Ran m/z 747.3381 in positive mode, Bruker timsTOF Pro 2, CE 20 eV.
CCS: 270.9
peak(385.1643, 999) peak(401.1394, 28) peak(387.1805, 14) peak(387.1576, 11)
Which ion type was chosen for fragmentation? [2M+Na]+. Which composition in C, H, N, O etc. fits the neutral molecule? C21H22N4O2. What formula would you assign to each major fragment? 385.1643 C21H22N4NaO2+.
